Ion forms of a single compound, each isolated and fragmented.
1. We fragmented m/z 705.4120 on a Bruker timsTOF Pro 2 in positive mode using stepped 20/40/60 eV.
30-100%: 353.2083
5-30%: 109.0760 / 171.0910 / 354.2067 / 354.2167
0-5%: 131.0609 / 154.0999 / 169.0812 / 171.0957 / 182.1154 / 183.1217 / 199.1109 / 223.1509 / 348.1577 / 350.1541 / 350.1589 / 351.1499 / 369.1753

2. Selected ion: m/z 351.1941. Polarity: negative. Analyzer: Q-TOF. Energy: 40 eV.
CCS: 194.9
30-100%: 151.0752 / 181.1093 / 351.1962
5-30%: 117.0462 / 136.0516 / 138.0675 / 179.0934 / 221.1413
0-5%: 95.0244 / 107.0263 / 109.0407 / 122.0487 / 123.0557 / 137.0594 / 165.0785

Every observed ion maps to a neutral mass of 352.2024 from 705.4120 as [2M+H]+, 352.2014 from 351.1941 as [M-H]-.
1. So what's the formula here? C19H24N6O
2. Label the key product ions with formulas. from the [2M+H]+ precursor, 353.2083 C19H25N6O+; 171.0910 C11H11N2+; 109.0760 C6H9N2+
3. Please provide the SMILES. CN(C)c1nc(CN(C)C2CCN(c3ccc(C#N)cc3)C2)cc(=O)[nH]1
